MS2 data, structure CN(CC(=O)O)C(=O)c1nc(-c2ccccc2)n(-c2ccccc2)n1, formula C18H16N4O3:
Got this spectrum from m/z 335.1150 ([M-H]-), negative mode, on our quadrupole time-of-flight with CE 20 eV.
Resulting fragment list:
{"data": [
  {"productMz": 92.0512, "intensity": 10},
  {"productMz": 220.0877, "intensity": 100, "annotation": "C14H10N3-"},
  {"productMz": 291.1249, "intensity": 5, "annotation": "C17H15N4O-"},
  {"productMz": 335.1141, "intensity": 15, "annotation": "C18H15N4O3-"}
]}
